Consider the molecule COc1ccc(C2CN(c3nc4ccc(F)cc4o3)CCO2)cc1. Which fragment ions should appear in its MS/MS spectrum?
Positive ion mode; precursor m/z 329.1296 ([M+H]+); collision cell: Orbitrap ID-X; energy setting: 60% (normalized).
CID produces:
-----
72.044: 13
83.029: 42
105.070: 16
109.045: 33
110.040: 12
111.024: 32
121.065: 15
124.056: 18
129.035: 14
132.057: 40
134.073: 20
137.027: 21
138.035: 17
144.057: 11
150.035: 16
152.038: 34
152.051: 87
153.046: 16
179.062: 100
269.072: 29
-----
